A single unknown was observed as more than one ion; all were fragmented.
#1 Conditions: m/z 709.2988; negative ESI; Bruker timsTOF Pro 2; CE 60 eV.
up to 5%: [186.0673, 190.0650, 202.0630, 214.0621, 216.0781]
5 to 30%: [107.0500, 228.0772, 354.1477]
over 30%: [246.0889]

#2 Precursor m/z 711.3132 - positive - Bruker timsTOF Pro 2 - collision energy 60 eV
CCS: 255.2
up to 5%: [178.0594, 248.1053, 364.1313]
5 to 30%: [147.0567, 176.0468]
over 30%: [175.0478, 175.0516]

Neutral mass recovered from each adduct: 355.1530 from 709.2988 as [2M-H]-; 355.1530 from 711.3132 as [2M+H]+.
FORMULA	C19H21N3O4
FRAGMENTS	from the [2M+H]+ precursor, 178.0594 C8H8N3O2+; 176.0468 C8H6N3O2+; 175.0516 C9H7N2O2+; 147.0567 C8H7N2O+
SMILES	N(CC(O)COc1cccc(C)c1)C(=O)c1ccc2c(c1)[nH]c(=O)n2C
NAME	N-[2-hydroxy-3-(3-methylphenoxy)propyl]-1-methyl-2-oxo-2,3-dihydro-1H-1,3-benzodiazole-5-carboxamide
